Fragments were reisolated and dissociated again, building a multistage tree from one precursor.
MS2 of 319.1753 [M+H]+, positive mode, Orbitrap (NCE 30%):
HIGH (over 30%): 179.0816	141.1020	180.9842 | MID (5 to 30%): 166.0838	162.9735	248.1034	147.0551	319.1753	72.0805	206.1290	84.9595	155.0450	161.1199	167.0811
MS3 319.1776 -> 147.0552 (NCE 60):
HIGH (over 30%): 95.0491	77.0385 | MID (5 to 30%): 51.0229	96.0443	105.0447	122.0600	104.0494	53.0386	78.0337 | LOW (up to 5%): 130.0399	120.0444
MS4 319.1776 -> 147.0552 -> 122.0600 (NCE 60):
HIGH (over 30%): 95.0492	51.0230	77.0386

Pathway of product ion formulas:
C16H23N4O3+ -(C8H16N2O2)-> C8H7N2O+
Formula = C16H22N4O3
Smiles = C1C(NC(=O)C2CC2)CN1C(=O)Nc1cc(CCOC)ccn1
